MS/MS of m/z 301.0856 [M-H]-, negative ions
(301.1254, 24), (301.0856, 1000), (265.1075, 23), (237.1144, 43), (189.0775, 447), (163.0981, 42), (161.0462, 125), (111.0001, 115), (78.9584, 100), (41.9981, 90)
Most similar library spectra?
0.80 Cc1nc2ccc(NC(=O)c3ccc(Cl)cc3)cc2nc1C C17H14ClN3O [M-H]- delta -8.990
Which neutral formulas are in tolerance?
C15H15ClN4O (-1.9 ppm), C8H12ClFN10 (+3.2 ppm), C20H14O3 (-4.7 ppm); 30 CHNOPSFCl formulas within 5 ppm
Formula:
C15H15ClN4O
Which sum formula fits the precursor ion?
C15H14ClN4O-
Any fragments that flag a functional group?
41.9981 = cyanate
Substructures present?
amide, benzene ring, pyrrolidine, pyrimidine, aryl chloride
Give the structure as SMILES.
O=C(Nc1cnc(N2CCCC2)nc1)c1cccc(Cl)c1
Putative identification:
3-CHLORO-N-[2-(PYRROLIDIN-1-YL)PYRIMIDIN-5-YL]BENZAMIDE
Instrument:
Orbitrap ID-X
Energy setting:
NCE 45
